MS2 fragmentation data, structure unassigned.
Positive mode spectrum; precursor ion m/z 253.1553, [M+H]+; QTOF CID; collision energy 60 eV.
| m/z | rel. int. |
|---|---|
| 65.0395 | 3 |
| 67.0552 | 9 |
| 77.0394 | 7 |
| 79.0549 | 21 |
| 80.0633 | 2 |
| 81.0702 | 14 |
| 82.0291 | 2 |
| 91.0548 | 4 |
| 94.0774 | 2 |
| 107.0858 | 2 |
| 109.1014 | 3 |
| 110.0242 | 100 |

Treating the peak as [M+H]+ leaves a neutral of 253.1553 - 1.0073 = 252.1480 Da.
10 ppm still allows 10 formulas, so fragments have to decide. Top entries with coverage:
C13H20N2O3 +2.5 ppm, 100%
C8H21ClN6O +5.9 ppm, 60%
C11H17FN6 -7.3 ppm, 40%
The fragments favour C13H20N2O3 (+2.5 ppm; RDBE 5).
Fragment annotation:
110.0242 C5H4NO2+, loss of C8H17NO
109.1014 C8H13+, loss of C5H8N2O3
91.0548 C7H7+, loss of C6H14N2O3
81.0702 C6H9+, loss of C7H12N2O3
79.0549 C6H7+, loss of C7H14N2O3
67.0552 C5H7+, loss of C8H14N2O3
Structural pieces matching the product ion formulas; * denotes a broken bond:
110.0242 *C(=O)c1nocc1C
109.1014 *CC1(*)CCCC1(C)C
81.0702 *CCCC(*)(C)C
67.0552 *CCC(*)(C)C
ID: Cc1conc1C(=O)NC1(CO)CCCC1(C)C  FORMULA: C13H20N2O3
